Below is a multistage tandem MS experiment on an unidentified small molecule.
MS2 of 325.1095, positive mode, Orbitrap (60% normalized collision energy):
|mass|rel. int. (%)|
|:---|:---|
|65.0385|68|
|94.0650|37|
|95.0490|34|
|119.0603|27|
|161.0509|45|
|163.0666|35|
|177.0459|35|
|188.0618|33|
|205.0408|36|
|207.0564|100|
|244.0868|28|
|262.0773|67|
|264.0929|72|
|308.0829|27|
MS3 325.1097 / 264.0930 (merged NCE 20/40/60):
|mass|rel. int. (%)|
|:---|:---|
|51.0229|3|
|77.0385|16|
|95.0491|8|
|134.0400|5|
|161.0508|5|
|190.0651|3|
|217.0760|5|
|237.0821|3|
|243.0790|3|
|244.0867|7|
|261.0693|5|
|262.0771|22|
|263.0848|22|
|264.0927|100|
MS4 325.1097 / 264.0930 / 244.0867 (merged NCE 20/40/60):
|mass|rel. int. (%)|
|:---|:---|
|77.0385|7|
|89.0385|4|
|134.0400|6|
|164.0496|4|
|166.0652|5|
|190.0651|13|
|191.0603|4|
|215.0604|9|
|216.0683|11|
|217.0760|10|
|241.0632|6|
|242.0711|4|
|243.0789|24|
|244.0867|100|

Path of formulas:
C17H14FN4O2+, minus CH3NO2 gives C16H11FN3+, minus FH gives C16H10N3+
1. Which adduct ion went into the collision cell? [M+H]+
2. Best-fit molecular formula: C17H13FN4O2
3. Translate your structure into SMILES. c1cccc(Nc2nc(Nc3ccccc3)ncc2F)c1C(=O)O
